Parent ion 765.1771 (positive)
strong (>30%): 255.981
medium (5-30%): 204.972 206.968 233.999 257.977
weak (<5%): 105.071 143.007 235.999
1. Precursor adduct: [2M+Na]+
2. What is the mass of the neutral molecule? 371.0958
3. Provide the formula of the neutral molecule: C17H22ClNO4S
4. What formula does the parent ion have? C34H44Cl2N2NaO8S2+
5. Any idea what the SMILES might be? COc1ccc(Cl)c(S(=O)(=O)N2CC3(CCOCC3)C2C2CC2)c1
6. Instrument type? Bruker timsTOF Pro 2
7. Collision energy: 60 eV
8. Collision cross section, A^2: 271.6
